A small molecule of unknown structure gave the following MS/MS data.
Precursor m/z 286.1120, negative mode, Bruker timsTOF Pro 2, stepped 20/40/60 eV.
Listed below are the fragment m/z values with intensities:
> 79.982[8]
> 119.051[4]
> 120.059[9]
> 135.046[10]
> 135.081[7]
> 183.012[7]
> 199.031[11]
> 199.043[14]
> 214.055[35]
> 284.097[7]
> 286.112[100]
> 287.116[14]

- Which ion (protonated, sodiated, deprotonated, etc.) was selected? [M-H]-
- Based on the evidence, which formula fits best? C13H21NO4S
- Translate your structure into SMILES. OCC(CC)NS(=O)(=O)c1cc(OC)c(C)cc1C
- Compound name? N-(1-hydroxybutan-2-yl)-5-methoxy-2,4-dimethylbenzene-1-sulfonamide
